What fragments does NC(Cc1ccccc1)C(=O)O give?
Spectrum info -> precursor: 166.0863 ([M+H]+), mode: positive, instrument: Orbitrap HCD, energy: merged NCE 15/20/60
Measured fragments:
          mz    rel. int.          ion
     77.0383         0.02        C6H5+
     79.0538         0.06        C6H7+
     91.0539         0.08        C7H7+
     93.0695         0.04        C7H9+
     95.0488         0.17
    103.0538         0.43        C8H7+
    120.0804         1.00      C8H10N+
    131.0489         0.04       C9H7O+
    149.0595         0.02      C9H9O2+
    166.0862         0.10    C9H12NO2+
